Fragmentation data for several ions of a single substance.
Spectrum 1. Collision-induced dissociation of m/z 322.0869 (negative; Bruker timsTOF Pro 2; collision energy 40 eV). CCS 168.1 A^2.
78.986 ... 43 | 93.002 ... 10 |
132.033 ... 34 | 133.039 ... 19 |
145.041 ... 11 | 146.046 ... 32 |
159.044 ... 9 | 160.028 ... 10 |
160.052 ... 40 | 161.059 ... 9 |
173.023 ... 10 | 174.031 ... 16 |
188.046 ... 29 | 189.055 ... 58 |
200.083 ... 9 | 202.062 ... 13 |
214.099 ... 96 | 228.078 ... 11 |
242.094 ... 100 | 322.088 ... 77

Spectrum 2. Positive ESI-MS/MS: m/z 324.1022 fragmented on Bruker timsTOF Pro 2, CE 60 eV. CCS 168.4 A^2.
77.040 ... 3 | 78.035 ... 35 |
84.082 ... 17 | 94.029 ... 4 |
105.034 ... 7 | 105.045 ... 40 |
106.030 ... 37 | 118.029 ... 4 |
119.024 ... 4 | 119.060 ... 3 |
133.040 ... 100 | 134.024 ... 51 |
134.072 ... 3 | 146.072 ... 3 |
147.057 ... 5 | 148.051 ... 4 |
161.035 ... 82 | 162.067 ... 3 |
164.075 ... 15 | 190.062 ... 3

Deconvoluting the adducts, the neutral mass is 323.0942 from 322.0869 as [M-H]-; 323.0949 from 324.1022 as [M+H]+.
1. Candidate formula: C14H17N3O4S
2. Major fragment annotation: from the [M-H]- precursor, 242.094 C13H12N3O2-, 214.099 C12H12N3O-, 160.052 C8H6N3O-, 132.033 C7H4N2O-, 78.986 CH3O2S-
3. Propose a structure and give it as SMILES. S(C)(=O)(=O)CC1CCN(C(=O)c2c[nH]nc2-c2ccoc2)C1
